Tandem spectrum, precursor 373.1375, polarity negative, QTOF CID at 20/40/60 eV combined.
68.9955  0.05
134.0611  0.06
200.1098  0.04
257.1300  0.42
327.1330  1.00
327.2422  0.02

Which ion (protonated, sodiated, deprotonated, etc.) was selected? [M+HCOO]-. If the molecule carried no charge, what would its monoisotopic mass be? 328.1399. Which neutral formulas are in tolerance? C21H22ClF (-0.3 ppm), C16H19F3N2O2 (-1.7 ppm), C11H25FN4O2S2 (-3.0 ppm); 48 CHNOPSFCl formulas within 10 ppm. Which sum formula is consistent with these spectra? C16H19F3N2O2. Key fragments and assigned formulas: 327.1330 C16H18F3N2O2-, 257.1300 C15H17N2O2-, 134.0611 C8H8NO-, 68.9955 CF3-. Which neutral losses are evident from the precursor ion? CH2O2 (formic acid from the adduct) to 327.1330. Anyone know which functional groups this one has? amide, benzene ring, trifluoromethyl. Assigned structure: CNC(=O)c1cccc(C(=O)NC2(C(F)(F)F)CCCCC2)c1.
